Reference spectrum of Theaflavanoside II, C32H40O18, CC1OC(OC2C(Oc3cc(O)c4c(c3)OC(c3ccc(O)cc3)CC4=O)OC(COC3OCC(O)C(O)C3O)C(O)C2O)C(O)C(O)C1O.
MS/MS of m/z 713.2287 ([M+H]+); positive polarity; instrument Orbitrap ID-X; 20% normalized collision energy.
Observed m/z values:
71.049 = 0.029, 85.028 = 0.098, 97.028 = 0.026, 129.054 = 0.110, 147.065 = 0.053, 225.076 = 0.034, 273.076 = 1.000, 315.087 = 0.045, 339.087 = 0.029, 369.097 = 0.053, 387.108 = 0.037, 417.118 = 0.023
